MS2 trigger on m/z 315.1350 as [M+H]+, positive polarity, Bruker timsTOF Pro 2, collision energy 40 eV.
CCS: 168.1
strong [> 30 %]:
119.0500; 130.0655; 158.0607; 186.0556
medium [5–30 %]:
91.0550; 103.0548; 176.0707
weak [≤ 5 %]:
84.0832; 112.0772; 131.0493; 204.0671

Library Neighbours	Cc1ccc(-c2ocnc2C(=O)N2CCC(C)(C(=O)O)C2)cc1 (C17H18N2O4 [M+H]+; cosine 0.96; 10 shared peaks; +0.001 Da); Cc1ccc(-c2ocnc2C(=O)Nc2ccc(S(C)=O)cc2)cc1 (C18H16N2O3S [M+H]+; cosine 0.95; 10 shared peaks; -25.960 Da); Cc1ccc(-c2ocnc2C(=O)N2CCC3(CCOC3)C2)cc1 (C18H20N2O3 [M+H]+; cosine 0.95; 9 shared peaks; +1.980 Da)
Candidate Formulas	C13H25F2O2PS (-1.2 ppm), C15H23O5P (-1.9 ppm), C17H18N2O4 (+3.4 ppm), C8H23N6O3PS (-4.1 ppm), C13H22F3O3P (+5.9 ppm); 49 CHNOPSFCl formulas within 10 ppm
Formula	C17H18N2O4
Smiles	Cc1ccc(-c2ocnc2C(=O)N2CCCC(C(=O)O)C2)cc1
